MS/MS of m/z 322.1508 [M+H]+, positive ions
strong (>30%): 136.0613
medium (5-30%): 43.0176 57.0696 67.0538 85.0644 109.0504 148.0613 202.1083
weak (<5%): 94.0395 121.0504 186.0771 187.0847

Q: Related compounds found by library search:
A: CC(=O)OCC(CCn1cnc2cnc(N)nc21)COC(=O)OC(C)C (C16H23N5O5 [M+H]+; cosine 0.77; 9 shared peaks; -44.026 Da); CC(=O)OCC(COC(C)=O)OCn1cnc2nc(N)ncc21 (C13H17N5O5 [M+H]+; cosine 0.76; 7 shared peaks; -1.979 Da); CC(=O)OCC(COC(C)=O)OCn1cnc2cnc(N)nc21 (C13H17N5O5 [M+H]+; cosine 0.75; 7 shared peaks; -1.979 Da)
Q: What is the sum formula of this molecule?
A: C14H19N5O4
Q: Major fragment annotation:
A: 202.1083 C10H12N5+; 148.0613 C6H6N5+; 136.0613 C5H6N5+; 67.0538 C5H7+; 43.0176 C2H3O+
Q: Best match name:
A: famciclovir
Q: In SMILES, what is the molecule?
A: CC(=O)OCC(CCn1cnc2cnc(N)nc21)COC(C)=O
Q: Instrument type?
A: Orbitrap ID-X
Q: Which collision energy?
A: NCE 60
